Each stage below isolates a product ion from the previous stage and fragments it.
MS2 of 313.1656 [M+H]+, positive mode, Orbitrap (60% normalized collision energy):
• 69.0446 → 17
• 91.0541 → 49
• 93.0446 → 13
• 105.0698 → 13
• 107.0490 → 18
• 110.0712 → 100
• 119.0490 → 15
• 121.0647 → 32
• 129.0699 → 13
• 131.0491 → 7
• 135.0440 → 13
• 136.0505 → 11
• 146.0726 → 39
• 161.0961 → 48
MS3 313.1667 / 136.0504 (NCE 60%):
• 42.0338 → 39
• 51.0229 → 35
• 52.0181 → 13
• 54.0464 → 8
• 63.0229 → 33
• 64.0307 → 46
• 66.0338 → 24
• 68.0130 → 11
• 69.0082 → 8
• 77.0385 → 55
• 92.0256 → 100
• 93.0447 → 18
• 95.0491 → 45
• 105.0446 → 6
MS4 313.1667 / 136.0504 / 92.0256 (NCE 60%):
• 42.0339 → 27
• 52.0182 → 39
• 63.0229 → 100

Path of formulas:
C17H21N4O2+, minus C11H15NO gives C6H6N3O+, minus H2N3 gives C6H4O+
formula: C17H20N4O2
smiles: COc1ccc(C2CCCN2C(=O)Nc2ccnc(C)n2)cc1
